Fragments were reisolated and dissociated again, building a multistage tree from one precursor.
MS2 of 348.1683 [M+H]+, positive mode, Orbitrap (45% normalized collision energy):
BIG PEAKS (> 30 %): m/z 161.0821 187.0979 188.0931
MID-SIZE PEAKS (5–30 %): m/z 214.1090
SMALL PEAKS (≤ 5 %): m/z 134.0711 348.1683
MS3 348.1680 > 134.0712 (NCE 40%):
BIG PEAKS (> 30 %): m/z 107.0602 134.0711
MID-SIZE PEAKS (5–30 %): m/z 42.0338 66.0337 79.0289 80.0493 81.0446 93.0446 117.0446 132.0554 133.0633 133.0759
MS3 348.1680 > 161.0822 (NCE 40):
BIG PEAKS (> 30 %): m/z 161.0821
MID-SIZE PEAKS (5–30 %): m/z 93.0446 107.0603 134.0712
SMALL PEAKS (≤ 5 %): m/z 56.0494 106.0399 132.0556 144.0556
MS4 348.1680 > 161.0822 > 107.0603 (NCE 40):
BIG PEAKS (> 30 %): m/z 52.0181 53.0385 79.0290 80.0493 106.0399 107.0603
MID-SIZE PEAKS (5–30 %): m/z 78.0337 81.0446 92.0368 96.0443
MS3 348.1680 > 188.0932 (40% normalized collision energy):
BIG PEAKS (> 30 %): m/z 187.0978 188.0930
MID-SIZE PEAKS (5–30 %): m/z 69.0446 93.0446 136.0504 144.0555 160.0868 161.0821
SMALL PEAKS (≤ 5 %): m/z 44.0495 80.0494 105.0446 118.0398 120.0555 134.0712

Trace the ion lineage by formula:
C17H18N9+ -(C10H10N6)-> C7H8N3+
C17H18N9+ -(C9H9N5)-> C8H9N4+ -(C2H2N2)-> C6H7N2+
C17H18N9+ -(C8H8N4)-> C9H10N5+
1. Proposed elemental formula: C17H17N9
2. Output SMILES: c1cnn(-c2cc(N3CCN(c4nccn5nccc45)CC3)ncn2)c1
